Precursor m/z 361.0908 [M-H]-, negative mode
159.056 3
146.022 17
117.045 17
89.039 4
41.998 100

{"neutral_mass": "362.0991", "formula": "C17H13F3N4O2", "fragments": "159.056 C9H7N2O-, 146.022 C6H3F3N-, 117.045 C7H5N2-, 41.998 CNO-", "smiles": "O=C(NCCc1nnc(-c2ccccc2)o1)c1ccnc(C(F)(F)F)c1", "instrument": "Orbitrap ID-X", "collision_energy": "NCE 60%"}
